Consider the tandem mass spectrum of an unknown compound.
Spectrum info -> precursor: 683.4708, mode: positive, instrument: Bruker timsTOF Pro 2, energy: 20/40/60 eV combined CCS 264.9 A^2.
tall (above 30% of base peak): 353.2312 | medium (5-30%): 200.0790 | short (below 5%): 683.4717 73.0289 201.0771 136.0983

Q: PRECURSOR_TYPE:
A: [2M+Na]+
Q: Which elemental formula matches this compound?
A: C19H30N4O
Q: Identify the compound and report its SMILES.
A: O=C(NCc1cn2c(n1)CCCC2)N(CC1CC1)C1CCCCC1
